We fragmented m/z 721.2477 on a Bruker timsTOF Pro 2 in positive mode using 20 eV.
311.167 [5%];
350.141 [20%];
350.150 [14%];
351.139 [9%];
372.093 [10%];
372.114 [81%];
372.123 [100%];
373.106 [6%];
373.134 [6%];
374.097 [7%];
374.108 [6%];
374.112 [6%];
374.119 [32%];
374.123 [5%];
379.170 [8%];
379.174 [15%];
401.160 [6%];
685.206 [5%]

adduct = [2M+Na]+
formula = C16H20ClN5O2
